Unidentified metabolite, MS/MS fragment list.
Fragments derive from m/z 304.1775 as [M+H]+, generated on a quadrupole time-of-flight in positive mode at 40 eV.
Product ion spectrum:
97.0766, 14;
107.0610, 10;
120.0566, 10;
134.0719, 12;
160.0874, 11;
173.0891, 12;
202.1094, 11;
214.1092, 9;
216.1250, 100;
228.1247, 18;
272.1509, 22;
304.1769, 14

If [M+H]+ is correct, the neutral compound is 304.1775 - 1.0073 = 303.1702 Da.
Q: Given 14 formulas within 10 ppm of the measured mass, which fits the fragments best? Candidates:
C15H21N5O2 +2.3 ppm, 95%
C13H26N3O3P -3.1 ppm, 80%
C14H25NO6 +6.7 ppm, 70%
C10H19F2N9 -9.6 ppm, 80%
m/z 272.1509: C14H18N5O+ (C15H21N5O2); unassigned (C10H19F2N9).
Most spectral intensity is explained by C15H21N5O2; it sits at +2.3 ppm with RDBE 8.
Formulas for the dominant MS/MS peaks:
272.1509 C14H18N5O+, loss of methanol (CH4O)
228.1247 C12H14N5+, loss of C3H8O2
216.1250 C11H14N5+, loss of C4H8O2
134.0719 C7H8N3+, loss of C8H14N2O2
97.0766 C5H9N2+, loss of C10H13N3O2
Each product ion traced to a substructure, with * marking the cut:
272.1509 *CC1CN(c2ccc(-n3nc(C)cc3C)nn2)CCO1
228.1247 *CCN(C*)c1ccc(-n2nc(C)cc2C)nn1
97.0766 *n1nc(C)cc1C
Assigned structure COCC1CN(c2ccc(-n3nc(C)cc3C)nn2)CCO1; molecular formula C15H21N5O2.
A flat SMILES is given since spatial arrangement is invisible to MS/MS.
